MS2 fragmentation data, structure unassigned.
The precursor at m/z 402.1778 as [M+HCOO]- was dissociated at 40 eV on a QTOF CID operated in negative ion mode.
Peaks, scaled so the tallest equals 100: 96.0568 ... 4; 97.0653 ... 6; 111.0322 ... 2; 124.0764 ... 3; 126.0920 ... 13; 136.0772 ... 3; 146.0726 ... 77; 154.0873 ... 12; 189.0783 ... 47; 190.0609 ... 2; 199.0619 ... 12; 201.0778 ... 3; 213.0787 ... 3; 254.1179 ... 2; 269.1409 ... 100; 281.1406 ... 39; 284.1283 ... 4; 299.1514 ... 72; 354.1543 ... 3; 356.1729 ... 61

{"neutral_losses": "CH2O2 (formic acid from the adduct) to 356.1729", "formula": "C18H23N5O3", "smiles": "N1(C(=O)c2cnc3cc(C)nn3c2C)CC2COCCC2(C(=O)NC)C1"}
